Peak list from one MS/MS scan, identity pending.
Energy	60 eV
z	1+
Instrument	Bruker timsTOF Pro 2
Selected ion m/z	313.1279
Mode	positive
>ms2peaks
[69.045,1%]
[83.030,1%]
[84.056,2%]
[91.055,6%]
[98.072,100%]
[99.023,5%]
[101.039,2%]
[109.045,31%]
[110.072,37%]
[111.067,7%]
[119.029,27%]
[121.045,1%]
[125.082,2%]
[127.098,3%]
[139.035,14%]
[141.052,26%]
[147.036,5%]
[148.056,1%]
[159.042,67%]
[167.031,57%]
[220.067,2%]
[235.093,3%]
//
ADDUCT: [M+H]+
PRECURSOR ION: C14H16F3N4O+
DIAGNOSTIC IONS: 91.055 = benzyl/tropylium
FORMULA: C14H15F3N4O
GROUPS: amide, benzene ring, trifluoromethyl
SMILES: Cc1nnc(CNC(=O)Cc2cccc(C(F)(F)F)c2)n1C
